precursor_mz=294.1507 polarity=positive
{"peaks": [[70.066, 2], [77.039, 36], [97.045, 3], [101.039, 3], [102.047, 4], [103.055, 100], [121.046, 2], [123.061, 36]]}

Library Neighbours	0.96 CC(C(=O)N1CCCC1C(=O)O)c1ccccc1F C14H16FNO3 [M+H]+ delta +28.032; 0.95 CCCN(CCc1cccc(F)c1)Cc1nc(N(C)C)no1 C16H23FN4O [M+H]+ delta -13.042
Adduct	[M+H]+
Formula	C16H20FNO3
Smiles	CC(CN(C(=O)C(C)c1ccccc1F)C1CC1)C(=O)O
Instrument	Bruker timsTOF Pro 2
Collision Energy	60 eV
Ccs	162.3
